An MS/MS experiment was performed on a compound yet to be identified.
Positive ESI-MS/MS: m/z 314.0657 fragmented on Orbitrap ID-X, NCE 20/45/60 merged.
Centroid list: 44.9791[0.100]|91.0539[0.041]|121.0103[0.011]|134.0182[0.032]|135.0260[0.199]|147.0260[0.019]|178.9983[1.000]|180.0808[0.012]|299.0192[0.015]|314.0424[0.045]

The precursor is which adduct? [M+H]+
Exact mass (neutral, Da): 313.0595
The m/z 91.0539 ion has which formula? C7H7+
Predicted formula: C17H15NOS2
Predicted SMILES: Cc1ccccc1C(=O)NC(c1ccsc1)c1cccs1
